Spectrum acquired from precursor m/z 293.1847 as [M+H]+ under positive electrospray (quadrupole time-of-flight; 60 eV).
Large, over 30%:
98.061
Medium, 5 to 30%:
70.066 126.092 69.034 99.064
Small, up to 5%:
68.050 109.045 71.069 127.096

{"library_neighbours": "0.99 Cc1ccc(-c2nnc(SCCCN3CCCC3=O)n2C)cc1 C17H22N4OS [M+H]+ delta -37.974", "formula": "C14H23F3N2O", "smiles": "O=C1CCCN1CCCNC1CCCC(C(F)(F)F)C1"}
